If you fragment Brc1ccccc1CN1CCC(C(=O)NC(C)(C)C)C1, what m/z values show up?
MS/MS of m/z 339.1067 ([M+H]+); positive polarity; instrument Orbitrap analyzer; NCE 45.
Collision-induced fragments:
57.0698	66	C4H9+
68.0494	36	C4H6N+
70.0650	81	C4H8N+
113.0708	41	C5H9N2O+
168.9647	999	C7H6Br+
238.0226	43	C11H13BrN+
265.0334	48	C12H14BrN2+
266.0176	385	C12H13BrNO+
283.0441	84	C12H16BrN2O+
339.1063	64	C16H24BrN2O+
